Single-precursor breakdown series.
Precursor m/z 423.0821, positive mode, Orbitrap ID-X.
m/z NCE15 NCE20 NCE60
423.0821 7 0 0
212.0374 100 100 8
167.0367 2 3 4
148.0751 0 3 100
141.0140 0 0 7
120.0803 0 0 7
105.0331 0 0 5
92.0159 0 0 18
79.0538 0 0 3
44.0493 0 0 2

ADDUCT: [M+H]+
FRAGMENTS: 212.0374 C9H10NO3S+; 92.0159 C2H6NOS+
FORMULA: C19H16F2N2O5S
SMILES: CN(C)S(=O)(=O)c1ccc(C(=O)OCc2cc(-c3ccc(F)cc3F)on2)cc1
